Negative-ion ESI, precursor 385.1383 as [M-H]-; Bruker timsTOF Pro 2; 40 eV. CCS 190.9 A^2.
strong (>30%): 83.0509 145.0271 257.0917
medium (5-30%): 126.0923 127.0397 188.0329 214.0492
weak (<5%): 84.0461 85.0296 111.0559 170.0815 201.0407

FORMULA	C18H21F3N2O4
SMILES	CC(CC(=O)O)CC(=O)N1CCN(C(=O)c2ccc(C(F)(F)F)cc2)CC1
